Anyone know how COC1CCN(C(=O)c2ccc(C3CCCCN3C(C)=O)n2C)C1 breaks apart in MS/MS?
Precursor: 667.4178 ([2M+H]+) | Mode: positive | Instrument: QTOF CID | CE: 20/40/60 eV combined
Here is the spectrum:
209.1291 [100]  108.0445 [20]  126.0916 [19]  334.2135 [15]  84.0808 [14]  233.1282 [6]  128.0707 [6]
Ion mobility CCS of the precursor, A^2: 254.6
